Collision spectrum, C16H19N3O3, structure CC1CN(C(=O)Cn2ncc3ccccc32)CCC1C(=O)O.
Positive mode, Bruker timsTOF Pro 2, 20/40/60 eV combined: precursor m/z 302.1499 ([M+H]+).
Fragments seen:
high (30-100%): 131.0614 [C8H7N2+]; 302.1503 [C16H20N3O3+] | mid (5-30%): 77.0392 [C6H5+]; 103.0549; 104.0508 [C7H6N+]; 156.1027 [C8H14NO2+]; 256.1451 [C15H18N3O+]; 284.1403 [C16H18N3O2+]
